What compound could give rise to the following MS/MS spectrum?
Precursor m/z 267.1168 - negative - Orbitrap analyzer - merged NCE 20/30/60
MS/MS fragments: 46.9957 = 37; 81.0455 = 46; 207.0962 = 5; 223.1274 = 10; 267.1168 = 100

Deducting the [M-H]- adduct from the precursor gives 267.1168 + 1.0073 = 268.1241 Da.
Candidates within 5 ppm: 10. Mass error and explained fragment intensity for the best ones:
C8H21ClN6S +1.4 ppm, 84%
C13H20N2O2S -1.8 ppm, 100%
C10H18F2N2O4 +2.3 ppm, 57%
C11H14F2N6 -2.7 ppm, 47%
m/z 223.1274 -> C12H19N2S- (from C13H20N2O2S); no match within C8H21ClN6S.
Best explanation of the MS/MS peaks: C13H20N2O2S (-1.8 ppm, RDBE 5).
Main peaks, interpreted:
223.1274 C12H19N2S-, loss of carbon dioxide (CO2)
207.0962 C11H15N2S-, loss of C2H4O2
81.0455 C4H5N2-, loss of C9H14O2S
46.9957 CH3S-, loss of C12H16N2O2
Likely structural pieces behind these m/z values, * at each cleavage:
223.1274 *C1(n2cc(C)cn2)CCC(CSC)CC1
81.0455 *n1cc(C)cn1
So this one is 1-(4-methyl-1H-pyrazol-1-yl)-4-[(methylsulfanyl)methyl]cyclohexane-1-carboxylic acid, C13H20N2O2S, with SMILES CSCC1CCC(C(=O)O)(n2cc(C)cn2)CC1.
